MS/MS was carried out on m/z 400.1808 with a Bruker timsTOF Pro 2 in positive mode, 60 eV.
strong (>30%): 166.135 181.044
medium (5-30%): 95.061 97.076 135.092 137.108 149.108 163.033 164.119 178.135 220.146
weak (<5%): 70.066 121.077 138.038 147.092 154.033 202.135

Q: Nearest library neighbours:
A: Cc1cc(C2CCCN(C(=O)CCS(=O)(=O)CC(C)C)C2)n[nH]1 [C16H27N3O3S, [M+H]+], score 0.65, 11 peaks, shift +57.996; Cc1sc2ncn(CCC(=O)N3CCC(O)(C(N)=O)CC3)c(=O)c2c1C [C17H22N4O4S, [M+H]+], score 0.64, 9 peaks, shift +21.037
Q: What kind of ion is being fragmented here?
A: [M+H]+
Q: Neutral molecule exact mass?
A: 399.1729
Q: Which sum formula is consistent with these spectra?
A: C20H25N5O2S
Q: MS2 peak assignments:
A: 181.044 C8H9N2OS+, 166.135 C9H16N3+, 164.119 C9H14N3+, 163.033 C8H7N2S+, 149.108 C9H13N2+, 137.108 C8H13N2+, 97.076 C5H9N2+, 95.061 C5H7N2+
Q: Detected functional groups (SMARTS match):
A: amide, piperidine, thiophene, pyrazole, pyrimidine
Q: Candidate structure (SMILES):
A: Cc1cc(C2CCCN(C(=O)CCn3cnc4sc(C)c(C)c4c3=O)C2)n[nH]1
